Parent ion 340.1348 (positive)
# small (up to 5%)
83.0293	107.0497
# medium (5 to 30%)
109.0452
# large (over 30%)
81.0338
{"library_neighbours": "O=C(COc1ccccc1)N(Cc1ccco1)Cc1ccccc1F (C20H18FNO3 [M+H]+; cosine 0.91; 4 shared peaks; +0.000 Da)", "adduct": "[M+H]+", "formula": "C20H18FNO3", "diagnostic_ions": "109.0452 = fluorobenzyl", "smiles": "O=C(COc1ccccc1)N(Cc1ccc(F)cc1)Cc1ccco1", "instrument": "Bruker timsTOF Pro 2", "collision_energy": "40 eV", "ccs": "180.4"}
